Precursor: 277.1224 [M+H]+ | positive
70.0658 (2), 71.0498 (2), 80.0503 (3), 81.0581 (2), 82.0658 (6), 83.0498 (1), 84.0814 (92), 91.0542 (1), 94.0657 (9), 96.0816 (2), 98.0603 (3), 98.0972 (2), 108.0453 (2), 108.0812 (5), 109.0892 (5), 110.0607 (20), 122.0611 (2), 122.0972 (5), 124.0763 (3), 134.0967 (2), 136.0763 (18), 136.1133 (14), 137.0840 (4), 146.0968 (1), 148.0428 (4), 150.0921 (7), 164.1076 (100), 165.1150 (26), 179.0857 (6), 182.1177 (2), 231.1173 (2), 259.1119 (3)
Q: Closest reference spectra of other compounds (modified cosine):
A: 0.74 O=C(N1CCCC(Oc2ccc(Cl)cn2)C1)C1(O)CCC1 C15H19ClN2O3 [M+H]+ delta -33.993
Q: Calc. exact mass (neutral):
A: 276.1144
Q: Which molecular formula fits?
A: C11H20N2O4S
Q: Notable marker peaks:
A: 84.0814 = tetrahydropyridinium (piperidine type)
Q: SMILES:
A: CNS(=O)(=O)C1CCCN(C(=O)C2(O)CCC2)C1
Q: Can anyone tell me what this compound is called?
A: 1-(1-hydroxycyclobutanecarbonyl)-N-methylpiperidine-3-sulfonamide
Q: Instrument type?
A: Bruker timsTOF Pro 2
Q: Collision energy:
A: 40 eV
Q: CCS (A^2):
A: 154.9
